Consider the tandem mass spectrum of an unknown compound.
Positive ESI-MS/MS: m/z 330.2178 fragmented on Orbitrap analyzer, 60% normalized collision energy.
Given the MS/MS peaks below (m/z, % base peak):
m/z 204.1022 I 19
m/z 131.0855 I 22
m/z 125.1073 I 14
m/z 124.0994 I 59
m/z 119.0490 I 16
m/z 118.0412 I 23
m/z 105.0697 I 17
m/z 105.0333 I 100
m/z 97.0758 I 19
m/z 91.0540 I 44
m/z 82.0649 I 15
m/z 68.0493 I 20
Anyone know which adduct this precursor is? [M+H]+
Based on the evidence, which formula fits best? C19H27N3O2
How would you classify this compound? Benzenoids > Benzene and substituted derivatives > Benzoic acids and derivatives
Compound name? Bavisant
Inferred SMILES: O=C(c1ccc(CN2CCOCC2)cc1)N1CCN(C2CC2)CC1
